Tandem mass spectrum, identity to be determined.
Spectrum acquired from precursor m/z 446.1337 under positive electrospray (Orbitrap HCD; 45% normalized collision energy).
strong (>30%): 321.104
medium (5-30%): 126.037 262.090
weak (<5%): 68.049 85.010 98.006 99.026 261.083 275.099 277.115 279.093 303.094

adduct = [M]+
precursor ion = C26H25NO2PS+
fragments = 321.104 C20H18O2P+, 303.094 C20H16OP+, 275.099 C19H16P+, 126.037 C6H8NS+
formula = C26H25NO2PS+
groups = ester; benzene ring; thiazole
smiles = Cc1ncsc1CCOC(=O)C[P+](c1ccccc1)(c1ccccc1)c1ccccc1
